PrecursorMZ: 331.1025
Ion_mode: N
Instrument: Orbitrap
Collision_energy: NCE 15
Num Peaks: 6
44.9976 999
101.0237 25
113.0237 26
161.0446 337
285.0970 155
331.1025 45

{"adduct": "[M+HCOO]-", "candidate_formulas": "C14H19FO3S (+1.4 ppm), C10H18N6S2 (+3.0 ppm), C13H18O7 (-3.3 ppm); 16 CHNOPSFCl formulas within 5 ppm", "formula": "C13H18O7", "fragments": "285.0970 C13H17O7-; 161.0446 C6H9O5-; 44.9976 CHO2-", "diagnostic_ions": "113.0237 = hexuronic-acid or hexose ring fragment", "rdbe": "5", "groups": "alcohol, methoxy, glycoside, benzene ring", "smiles": "C1(O)C(CO)OC(Oc2ccc(OC)cc2)C(O)C1O", "name": "Methylarbutin", "reported_from": "Arctostaphylos uva-ursi"}
